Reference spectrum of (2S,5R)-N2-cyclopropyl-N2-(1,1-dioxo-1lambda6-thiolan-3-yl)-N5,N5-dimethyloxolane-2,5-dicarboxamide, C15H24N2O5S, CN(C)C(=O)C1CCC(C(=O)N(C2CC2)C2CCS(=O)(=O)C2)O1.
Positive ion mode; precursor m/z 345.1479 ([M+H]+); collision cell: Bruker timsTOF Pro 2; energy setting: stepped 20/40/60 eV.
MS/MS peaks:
strong (>30%): 114.092 142.087
medium (5-30%): 72.045 170.082 345.148
weak (<5%): 69.034 96.081 98.060 176.074 272.095
